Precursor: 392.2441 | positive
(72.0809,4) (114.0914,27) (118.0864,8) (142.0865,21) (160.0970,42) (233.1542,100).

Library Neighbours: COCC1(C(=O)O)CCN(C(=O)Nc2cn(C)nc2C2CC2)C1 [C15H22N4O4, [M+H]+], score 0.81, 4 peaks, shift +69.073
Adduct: [M+H]+
Formula: C22H33NO5
Fragments: 233.1542 C15H21O2+, 160.0970 C7H14NO3+, 142.0865 C7H12NO2+, 118.0864 C5H12NO2+, 114.0914 C6H12NO+
Class: Organoheterocyclic compounds / Naphthofurans
Name: Berkedrimane A
Smiles: CC(=O)NC(C(=O)OC1CCC(C)(C)C2CC=C3C(=O)OCC3C12C)C(C)C
Reported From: Penicillium solitum
Instrument: Orbitrap ID-X
Collision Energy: NCE 20%
